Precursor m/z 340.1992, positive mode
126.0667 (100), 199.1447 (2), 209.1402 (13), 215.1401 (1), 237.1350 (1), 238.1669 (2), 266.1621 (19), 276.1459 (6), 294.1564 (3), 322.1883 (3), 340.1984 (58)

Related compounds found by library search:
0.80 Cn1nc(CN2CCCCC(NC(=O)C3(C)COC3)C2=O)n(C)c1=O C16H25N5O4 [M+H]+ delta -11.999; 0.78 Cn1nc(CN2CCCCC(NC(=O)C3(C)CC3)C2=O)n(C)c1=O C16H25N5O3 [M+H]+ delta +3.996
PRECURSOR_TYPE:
[M+H]+
neutral_monoisotopic_mass:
339.1907
Empirical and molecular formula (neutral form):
C15H25N5O4
Peak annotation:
266.1621 C12H20N5O2+, 209.1402 C10H17N4O+, 126.0667 C5H8N3O+
Degrees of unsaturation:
6
Predicted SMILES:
CCOCC(=O)NC1CCCCN(Cc2nn(C)c(=O)n2C)C1=O
MS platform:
Bruker timsTOF Pro 2
Which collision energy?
20 eV
